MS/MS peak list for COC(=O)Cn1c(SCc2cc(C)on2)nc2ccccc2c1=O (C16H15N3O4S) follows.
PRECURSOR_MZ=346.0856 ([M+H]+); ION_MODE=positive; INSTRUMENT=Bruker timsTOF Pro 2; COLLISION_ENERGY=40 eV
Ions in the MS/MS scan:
strong (>30%): 132.0450 217.0436 [C11H9N2OS+] 159.0559 [C9H7N2O+]
medium (5-30%): 238.0613 96.0449 [C5H6NO+] 162.0012 [C8H4NOS+] 189.0663 [C10H9N2O2+] 241.0430
Ion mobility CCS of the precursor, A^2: 175.0
